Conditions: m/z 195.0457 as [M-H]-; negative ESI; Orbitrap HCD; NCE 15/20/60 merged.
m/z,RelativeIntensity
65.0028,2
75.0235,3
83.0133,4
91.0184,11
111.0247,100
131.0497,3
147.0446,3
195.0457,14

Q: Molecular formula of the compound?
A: C10H9FO3
Q: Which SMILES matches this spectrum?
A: O=C(O)C1(Oc2ccccc2F)CC1
Q: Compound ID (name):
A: 1-(2-Fluorophenoxy)cyclopropanecarboxylic acid
